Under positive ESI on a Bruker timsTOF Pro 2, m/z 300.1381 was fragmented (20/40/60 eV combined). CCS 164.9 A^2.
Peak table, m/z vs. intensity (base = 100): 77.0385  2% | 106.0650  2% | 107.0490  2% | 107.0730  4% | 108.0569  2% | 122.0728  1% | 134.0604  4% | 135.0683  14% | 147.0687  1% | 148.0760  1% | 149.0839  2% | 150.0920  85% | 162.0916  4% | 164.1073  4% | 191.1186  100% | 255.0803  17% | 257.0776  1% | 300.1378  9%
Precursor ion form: [M+H]+. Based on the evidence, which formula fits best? C13H21N3O3S. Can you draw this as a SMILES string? COc1cccc(N2CCN(S(=O)(=O)N(C)C)CC2)c1.
